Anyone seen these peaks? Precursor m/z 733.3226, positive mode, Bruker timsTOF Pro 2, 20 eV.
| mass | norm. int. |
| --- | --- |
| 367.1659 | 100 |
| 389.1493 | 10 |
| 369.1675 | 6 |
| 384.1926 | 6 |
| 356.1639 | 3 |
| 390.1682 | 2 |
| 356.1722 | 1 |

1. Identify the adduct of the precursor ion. [2M+H]+
2. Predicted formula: C21H22N2O4
